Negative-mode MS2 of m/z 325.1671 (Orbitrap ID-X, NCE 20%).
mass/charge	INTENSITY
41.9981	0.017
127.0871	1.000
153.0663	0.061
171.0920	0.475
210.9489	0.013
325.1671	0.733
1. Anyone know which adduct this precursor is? [M-H]-
2. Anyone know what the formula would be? C18H22N4O2
3. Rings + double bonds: 10
4. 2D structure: CCc1cc(NC(=O)N2CCCC(C(N)=O)C2)c2ccccc2n1
5. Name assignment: N1-(2-ethylquinolin-4-yl)piperidine-1,3-dicarboxamide
